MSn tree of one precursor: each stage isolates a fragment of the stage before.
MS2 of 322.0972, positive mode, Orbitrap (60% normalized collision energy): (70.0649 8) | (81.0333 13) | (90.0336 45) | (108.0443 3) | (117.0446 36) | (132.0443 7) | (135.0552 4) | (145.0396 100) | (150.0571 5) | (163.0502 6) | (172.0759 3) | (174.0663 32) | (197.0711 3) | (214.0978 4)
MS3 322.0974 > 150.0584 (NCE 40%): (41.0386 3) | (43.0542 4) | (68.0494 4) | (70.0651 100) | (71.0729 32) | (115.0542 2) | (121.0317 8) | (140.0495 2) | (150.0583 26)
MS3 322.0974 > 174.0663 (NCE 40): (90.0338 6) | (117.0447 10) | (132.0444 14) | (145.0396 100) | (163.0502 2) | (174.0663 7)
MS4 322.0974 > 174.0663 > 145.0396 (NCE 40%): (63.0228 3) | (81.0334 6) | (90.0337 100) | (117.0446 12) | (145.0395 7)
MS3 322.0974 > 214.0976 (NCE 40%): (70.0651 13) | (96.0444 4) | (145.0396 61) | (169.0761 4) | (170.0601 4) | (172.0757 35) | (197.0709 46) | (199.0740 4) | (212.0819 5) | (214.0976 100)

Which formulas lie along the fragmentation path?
C13H16N5O3S+ -(C8H4N4O)-> C5H12NO2S+
ADDUCT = [M+H]+
FORMULA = C13H15N5O3S
SMILES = CS(=O)(=O)C1CCN(C(=O)c2ccccc2-n2cnnn2)C1
